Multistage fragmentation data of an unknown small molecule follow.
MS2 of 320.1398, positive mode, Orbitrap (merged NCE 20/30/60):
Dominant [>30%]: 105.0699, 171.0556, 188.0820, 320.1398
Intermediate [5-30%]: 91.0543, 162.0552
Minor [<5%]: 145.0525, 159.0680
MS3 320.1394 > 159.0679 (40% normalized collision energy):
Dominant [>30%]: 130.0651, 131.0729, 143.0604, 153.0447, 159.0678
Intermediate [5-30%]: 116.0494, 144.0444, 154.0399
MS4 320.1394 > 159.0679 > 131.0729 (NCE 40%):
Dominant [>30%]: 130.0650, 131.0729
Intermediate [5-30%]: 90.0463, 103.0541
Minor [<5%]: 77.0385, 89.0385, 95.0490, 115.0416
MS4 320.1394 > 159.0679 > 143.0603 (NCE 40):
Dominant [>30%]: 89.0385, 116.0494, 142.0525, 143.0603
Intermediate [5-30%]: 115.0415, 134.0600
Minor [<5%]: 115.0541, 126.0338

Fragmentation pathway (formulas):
C19H18N3O2+ -(C9H9N2O)-> C10H9NO+ -(CO)-> C9H9N+
- Name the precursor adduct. [M+H]+
- Deduce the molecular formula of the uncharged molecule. C19H17N3O2
- Compound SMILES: O=C(CCc1ccccc1)NN=Cc1ccc2cccc(O)c2n1
